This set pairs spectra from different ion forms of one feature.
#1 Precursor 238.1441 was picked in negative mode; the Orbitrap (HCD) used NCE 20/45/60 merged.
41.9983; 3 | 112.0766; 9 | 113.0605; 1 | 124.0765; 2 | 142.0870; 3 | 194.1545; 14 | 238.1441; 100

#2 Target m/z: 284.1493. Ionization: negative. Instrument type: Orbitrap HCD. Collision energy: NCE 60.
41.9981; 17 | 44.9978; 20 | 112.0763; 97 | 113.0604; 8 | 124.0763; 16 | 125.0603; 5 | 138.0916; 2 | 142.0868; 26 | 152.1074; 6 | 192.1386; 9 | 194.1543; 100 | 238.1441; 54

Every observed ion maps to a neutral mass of 239.1514 from 238.1441 as [M-H]-, 239.1511 from 284.1493 as [M+HCOO]-.
formula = C13H21NO3
fragments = from the [M-H]- precursor, 194.1545 C12H20NO-, 142.0870 C7H12NO2-, 112.0766 C6H10NO-, 41.9983 CNO-
smiles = O=C(O)C1CCC(NC(=O)C2CCCC2)CC1
